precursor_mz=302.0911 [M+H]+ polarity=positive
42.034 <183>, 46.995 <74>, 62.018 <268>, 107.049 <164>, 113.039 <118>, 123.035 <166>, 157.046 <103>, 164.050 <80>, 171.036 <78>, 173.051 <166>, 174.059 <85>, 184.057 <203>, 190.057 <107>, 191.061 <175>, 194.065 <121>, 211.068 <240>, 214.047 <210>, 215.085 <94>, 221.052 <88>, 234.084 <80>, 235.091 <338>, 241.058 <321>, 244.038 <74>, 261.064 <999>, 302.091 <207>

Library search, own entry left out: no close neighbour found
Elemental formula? C13H11F4N3O
What's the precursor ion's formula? C13H12F4N3O+
Fragment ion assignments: 235.091 C12H11F2N3+, 234.084 C12H10F2N3+, 221.052 C11H7F2N2O+, 215.085 C12H10FN3+, 123.035 C6H4FN2+, 107.049 C7H7O+
What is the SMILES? N(c1ccc(OC(F)F)cc1)c1cc(C(F)F)nc(C)n1
Instrument: Orbitrap ID-X
Energy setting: NCE 60%
